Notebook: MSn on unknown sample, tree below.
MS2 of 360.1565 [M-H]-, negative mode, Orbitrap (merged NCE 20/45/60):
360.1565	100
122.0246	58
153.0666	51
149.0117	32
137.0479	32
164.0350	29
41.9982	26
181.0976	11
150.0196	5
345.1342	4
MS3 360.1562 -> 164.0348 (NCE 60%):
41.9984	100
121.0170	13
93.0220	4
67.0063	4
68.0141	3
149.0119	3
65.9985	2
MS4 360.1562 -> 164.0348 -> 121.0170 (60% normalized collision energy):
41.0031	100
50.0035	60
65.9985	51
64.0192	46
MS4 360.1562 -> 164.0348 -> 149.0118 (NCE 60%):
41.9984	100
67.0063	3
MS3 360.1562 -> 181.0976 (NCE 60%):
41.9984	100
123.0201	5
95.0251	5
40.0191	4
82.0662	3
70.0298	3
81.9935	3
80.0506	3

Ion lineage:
C18H22N3O5- -(C10H16N2O2)-> C8H6NO3- -(C2H3O)-> C6H3NO2-
C18H22N3O5- -(C10H16N2O2)-> C8H6NO3- -(CH3)-> C7H3NO3-
C18H22N3O5- -(C9H9NO3)-> C9H13N2O2-
Which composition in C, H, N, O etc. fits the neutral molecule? C18H23N3O5. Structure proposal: COc1ccc(NC(=O)C(C)N2C(=O)NC3(CCCC3)C2=O)cc1OC.
